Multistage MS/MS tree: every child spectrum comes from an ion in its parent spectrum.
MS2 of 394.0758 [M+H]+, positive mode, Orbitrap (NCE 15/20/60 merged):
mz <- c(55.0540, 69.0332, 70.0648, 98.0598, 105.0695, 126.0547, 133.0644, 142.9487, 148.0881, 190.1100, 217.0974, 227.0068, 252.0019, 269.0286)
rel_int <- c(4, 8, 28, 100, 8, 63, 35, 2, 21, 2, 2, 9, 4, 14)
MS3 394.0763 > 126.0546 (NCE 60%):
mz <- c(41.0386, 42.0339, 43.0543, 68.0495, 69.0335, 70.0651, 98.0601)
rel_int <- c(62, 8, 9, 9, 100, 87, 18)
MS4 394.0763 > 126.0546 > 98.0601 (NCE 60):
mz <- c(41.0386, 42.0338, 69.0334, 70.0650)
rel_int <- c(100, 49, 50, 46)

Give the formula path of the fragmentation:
C17H21BrN3O3+ -(C11H13BrN2O)-> C6H8NO2+ -(CO)-> C5H8NO+
Question: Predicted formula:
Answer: C17H20BrN3O3
Question: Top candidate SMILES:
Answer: CC(C)C(Oc1ccc(Br)cc1)c1noc(CN2CCCC2=O)n1
